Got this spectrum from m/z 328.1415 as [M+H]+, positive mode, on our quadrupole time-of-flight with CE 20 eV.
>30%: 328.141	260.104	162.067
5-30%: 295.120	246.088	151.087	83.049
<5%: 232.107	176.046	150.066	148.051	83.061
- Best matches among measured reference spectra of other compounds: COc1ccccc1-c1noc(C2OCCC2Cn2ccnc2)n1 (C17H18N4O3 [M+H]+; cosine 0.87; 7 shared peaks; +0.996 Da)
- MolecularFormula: C16H17N5O3
- Fragmentation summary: 295.120 C16H15N4O2+; 260.104 C13H14N3O3+; 246.088 C12H12N3O3+; 162.067 C8H8N3O+; 83.049 C5H7O+
- functional_groups: methoxy; pyridine; imidazole
- Deduced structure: COc1ncccc1-c1noc(C2OCCC2Cn2ccnc2)n1
